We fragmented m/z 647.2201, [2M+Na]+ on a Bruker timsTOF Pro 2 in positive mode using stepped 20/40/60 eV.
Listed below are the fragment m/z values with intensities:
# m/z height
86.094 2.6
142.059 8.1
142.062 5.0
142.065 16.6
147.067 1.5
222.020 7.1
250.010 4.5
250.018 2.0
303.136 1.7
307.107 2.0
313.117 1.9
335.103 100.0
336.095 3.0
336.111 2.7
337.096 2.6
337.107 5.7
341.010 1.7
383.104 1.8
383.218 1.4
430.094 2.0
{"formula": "C14H20N2O4S", "smiles": "CC1CCCN1S(=O)(=O)NC(Cc1ccccc1)C(=O)O"}
